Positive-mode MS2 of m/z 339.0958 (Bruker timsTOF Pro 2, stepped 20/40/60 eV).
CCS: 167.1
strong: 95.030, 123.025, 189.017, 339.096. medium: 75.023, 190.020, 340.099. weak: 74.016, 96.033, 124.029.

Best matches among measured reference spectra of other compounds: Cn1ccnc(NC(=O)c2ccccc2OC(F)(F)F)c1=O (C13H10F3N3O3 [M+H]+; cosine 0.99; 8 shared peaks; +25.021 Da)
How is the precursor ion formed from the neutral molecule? [M+H]+
Exact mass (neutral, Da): 338.0878
Formula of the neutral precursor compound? C16H13F3N2O3
Tentative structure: CC1CN(C(=O)c2ccccc2OC(F)(F)F)c2cccnc2O1
